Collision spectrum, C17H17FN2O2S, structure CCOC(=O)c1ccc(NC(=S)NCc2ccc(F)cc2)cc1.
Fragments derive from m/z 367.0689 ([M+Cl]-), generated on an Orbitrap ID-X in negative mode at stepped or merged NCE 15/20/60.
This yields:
m/z 331.0917 intensidad 100 | m/z 164.0714 intensidad 62 | m/z 135.0318 intensidad 22 | m/z 166.0130 intensidad 11 | m/z 136.0396 intensidad 5 | m/z 91.0421 intensidad 4 | m/z 92.0499 intensidad 2
